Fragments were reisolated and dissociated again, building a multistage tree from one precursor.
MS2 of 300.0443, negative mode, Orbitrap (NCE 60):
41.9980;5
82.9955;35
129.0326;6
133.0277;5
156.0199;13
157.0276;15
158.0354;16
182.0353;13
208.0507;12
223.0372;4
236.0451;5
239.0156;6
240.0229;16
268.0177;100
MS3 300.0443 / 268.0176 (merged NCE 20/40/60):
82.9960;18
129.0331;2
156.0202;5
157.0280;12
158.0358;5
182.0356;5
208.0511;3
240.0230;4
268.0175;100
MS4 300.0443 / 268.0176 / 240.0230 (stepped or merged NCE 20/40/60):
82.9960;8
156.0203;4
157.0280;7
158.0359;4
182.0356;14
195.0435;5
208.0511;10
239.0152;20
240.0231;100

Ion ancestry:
C14H10N3O3S-, minus CH4O gives C13H6N3O2S-, minus CO gives C12H6N3OS-
{"adduct": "[M-H]-", "formula": "C14H11N3O3S", "name": "nocodazole", "smiles": "COC(=O)Nc1nc2ccc(C(=O)c3cccs3)cc2[nH]1"}
